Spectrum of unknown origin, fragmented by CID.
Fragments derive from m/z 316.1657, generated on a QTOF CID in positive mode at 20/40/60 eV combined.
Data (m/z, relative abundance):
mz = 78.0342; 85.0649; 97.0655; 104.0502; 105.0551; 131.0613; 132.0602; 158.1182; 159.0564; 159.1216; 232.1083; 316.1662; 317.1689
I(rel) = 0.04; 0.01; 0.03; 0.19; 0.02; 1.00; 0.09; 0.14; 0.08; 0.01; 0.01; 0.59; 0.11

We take [M+H]+, so the intact neutral weighs 316.1657 - 1.0073 = 315.1584 Da.
How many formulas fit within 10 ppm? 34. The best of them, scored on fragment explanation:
C17H21N3O3 +0.4 ppm, 86%
C11H22N7O2P +3.7 ppm, 81%
C10H18FN9O2 +5.3 ppm, 81%
C17H21N3O3 explains the most fragment signal, so it is taken as the formula (+0.4 ppm, 9 rings plus double bonds).
Assigned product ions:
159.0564 C9H7N2O+, loss of C8H15NO2
158.1182 C8H16NO2+, loss of C9H6N2O
131.0613 C8H7N2+, loss of C9H15NO3
104.0502 C7H6N+, loss of C10H16N2O3
97.0655 C6H9O+, loss of C11H13N3O2
78.0342 C5H4N+, loss of C12H18N2O3
These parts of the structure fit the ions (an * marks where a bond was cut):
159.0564 *C(=O)Cc1cnn2ccccc12
158.1182 *N1CCOC(C2CCCO2)C1
131.0613 *Cc1cnn2ccccc12
97.0655 *CC(*)C1CCCO1
Everything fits O=C(Cc1cnn2ccccc12)N1CCOC(C2CCCO2)C1, a C17H21N3O3 molecule.
